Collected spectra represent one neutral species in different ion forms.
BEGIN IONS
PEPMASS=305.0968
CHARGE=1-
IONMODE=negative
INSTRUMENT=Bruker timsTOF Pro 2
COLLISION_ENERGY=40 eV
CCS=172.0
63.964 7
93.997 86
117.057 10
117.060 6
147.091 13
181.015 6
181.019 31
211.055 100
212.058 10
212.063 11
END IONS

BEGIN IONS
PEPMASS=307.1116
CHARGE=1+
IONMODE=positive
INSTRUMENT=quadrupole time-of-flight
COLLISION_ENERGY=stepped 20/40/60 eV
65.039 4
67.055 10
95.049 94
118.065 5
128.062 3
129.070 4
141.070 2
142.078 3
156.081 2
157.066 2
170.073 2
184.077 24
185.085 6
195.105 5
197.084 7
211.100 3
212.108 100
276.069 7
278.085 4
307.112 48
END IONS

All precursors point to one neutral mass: 306.1041 from 305.0968 as [M-H]-, 306.1043 from 307.1116 as [M+H]+.
- Assigned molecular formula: C15H18N2O3S
- Assign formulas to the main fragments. from the [M+H]+ precursor, 212.108 C14H14NO+; 197.084 C13H11NO+; 184.077 C12H10NO+; 95.049 C6H7O+; 67.055 C5H7+
- Which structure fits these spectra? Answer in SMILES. O=C(C1=CCCC1)N1CCc2ccc(S(=O)(=O)NC)cc21
